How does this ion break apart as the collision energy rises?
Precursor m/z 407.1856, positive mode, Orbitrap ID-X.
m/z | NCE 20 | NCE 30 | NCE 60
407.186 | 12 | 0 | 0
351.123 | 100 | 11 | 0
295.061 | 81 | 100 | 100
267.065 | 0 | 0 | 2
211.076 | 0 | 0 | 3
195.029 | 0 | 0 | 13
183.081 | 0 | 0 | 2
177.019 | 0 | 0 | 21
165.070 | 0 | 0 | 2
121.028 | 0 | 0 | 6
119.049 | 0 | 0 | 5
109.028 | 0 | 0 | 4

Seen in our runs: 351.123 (C21H19O5+) tops the low-energy scan, 295.061 (C17H11O5+) tops the high-energy scan.
{"adduct": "[M+H]+", "formula": "C25H26O5", "name": "6,8-diprenylgenistein", "smiles": "CC(C)=CCc1c(O)c(CC=C(C)C)c2occ(-c3ccc(O)cc3)c(=O)c2c1O", "main_family": "Fabaceae"}
